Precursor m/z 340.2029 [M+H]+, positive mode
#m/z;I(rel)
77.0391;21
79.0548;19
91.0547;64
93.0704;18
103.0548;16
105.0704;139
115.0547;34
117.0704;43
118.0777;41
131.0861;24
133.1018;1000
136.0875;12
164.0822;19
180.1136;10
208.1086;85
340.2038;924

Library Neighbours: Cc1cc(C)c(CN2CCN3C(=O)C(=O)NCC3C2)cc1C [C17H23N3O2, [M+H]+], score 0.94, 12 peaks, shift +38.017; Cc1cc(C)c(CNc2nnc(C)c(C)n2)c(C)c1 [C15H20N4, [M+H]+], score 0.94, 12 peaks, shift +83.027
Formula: C20H25N3O2
Fragments: 208.1086 C10H14N3O2+; 133.1018 C10H13+; 105.0704 C8H9+
Smiles: N(Cc1cc(C)c(C)cc1C)c1cc(-c2ccoc2C)nn1CCO
Instrument: Bruker timsTOF Pro 2
Collision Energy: 20/40/60 eV combined
Ccs: 190.5
